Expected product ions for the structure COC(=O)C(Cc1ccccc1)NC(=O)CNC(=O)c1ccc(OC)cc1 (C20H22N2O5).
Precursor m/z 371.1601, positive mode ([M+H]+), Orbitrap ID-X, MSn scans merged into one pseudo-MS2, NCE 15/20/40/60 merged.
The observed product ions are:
120.0806	1000 C8H10N+
135.0438	899 C8H7O2+
180.1015	703 C10H14NO2+
103.0541	457 C8H7+
192.0651	410 C10H10NO3+
206.0963	213
77.0385	168 C6H5+
92.0256	119 C6H4O+
95.0490	83 C6H7O+
91.0541	73 C7H7+
93.0698	66 C7H9+
178.0777	64
